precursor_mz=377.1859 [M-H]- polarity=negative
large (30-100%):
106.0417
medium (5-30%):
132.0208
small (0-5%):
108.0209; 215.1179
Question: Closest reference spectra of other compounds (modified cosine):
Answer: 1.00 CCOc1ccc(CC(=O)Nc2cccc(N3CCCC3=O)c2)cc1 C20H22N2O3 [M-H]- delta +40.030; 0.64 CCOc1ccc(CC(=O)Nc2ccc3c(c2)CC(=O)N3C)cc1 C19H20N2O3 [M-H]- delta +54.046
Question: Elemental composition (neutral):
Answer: C23H26N2O3
Question: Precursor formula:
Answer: C23H25N2O3-
Question: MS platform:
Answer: Orbitrap ID-X
Question: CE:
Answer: NCE 60
